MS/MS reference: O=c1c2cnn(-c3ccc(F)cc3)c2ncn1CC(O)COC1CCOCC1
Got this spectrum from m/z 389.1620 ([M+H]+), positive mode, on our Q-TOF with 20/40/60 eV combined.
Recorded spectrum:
m/z (Th)	abundance	annotation
287.0951	1.000	C14H12FN4O2+
305.1056	0.835	C14H14FN4O3+
231.0684	0.531	C11H8FN4O+
317.1048	0.387	C15H14FN4O3+
389.1627	0.262	C19H22FN4O4+
243.0692	0.146	C12H8FN4O+
213.0582	0.141	C11H6FN4+
204.0570	0.105
186.0468	0.092
187.0308	0.082
214.0410	0.058	C11H5FN3O+
176.0625	0.054
CCS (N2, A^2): 191.6
